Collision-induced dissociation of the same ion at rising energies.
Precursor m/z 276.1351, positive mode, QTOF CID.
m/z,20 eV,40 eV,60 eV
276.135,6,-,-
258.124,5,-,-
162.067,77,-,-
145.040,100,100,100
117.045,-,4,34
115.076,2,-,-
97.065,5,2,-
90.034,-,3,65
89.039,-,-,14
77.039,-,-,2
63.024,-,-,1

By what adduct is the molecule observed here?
[M+H]+
Main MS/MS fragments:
162.067 C8H8N3O+, 145.040 C8H5N2O+, 117.045 C7H5N2+, 90.034 C6H4N+
Which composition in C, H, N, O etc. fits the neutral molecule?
C14H17N3O3
SMILES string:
[nH]1nc(C(=O)NC2(CO)CCOCC2)c2ccccc12
Name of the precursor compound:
N-[4-(hydroxymethyl)oxan-4-yl]-1H-indazole-3-carboxamide
